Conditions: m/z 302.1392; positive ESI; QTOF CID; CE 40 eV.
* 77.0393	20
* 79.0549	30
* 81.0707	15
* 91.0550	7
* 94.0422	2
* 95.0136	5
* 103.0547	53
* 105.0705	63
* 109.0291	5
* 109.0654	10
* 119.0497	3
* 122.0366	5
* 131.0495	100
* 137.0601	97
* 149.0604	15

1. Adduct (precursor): [M+H]+
2. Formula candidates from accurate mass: C17H19NO4 (+1.7 ppm), C7H21Cl2N9 (+7.4 ppm), C7H18ClF2N9 (-7.5 ppm), C8H18F3N7S (+7.6 ppm), C12H25F2NOS2 (-8.8 ppm); 32 CHNOPSFCl formulas within 10 ppm
3. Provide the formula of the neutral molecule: C17H19NO4
4. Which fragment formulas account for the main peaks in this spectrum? 137.0601 C8H9O2+; 131.0495 C9H7O+; 105.0705 C8H9+
5. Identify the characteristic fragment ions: 91.0550 = benzyl/tropylium, 77.0393 = phenyl
6. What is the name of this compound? 4-(2-{[2-(propan-2-yl)furan-3-yl]formamido}ethyl)benzoic acid
7. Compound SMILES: CC(C)c1occc1C(=O)NCCc1ccc(C(=O)O)cc1
